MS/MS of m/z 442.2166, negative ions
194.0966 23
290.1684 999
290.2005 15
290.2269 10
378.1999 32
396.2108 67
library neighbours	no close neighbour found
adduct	[M+HCOO]-
formula	C23H31N3OS
neutral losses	CH2O2 (formic acid from the adduct) to 396.2108
smiles	CN(C)C1CCCCC1NC(=S)NC(c1ccccc1)C(O)c1ccccc1
instrument	Orbitrap ID-X
collision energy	NCE 20%
